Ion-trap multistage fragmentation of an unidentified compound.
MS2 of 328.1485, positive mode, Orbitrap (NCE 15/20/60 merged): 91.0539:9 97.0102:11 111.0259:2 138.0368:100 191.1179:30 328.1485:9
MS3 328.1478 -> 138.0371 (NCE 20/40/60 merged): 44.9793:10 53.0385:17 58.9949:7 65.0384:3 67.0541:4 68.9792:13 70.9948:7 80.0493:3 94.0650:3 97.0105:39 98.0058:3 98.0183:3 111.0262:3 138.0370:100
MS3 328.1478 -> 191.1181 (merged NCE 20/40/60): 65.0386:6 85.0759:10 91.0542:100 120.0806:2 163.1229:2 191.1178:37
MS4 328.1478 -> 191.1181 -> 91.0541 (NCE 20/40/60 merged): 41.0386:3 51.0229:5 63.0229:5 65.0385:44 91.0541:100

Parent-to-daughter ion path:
C18H22N3OS+ -(C11H14N2O)-> C7H8NS+
C18H22N3OS+ -(C7H7NS)-> C11H15N2O+ -(C4H8N2O)-> C7H7+
{"adduct": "[M+H]+", "formula": "C18H21N3OS", "smiles": "O=C1CN(Cc2nc3c(s2)CCC3)CCN1Cc1ccccc1"}
